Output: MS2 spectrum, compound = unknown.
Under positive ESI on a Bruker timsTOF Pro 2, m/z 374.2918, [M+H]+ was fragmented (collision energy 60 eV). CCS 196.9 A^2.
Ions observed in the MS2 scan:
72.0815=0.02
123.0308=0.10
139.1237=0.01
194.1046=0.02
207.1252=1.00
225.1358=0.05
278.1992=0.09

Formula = C21H35N5O
Smiles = CCC1(C)CCN(c2nnc(C(=O)N3CCCC3)n2CC2CCC(C)C2)C1
